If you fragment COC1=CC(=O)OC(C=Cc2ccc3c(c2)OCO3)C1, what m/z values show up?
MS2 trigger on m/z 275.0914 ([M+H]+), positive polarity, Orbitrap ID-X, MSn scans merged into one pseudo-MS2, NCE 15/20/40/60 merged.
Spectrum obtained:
m/z 51.0229(21) | 75.0228(21) | 77.0385(27) | 95.0490(17) | 101.0385(10) | 103.0541(82) | 159.0439(100)
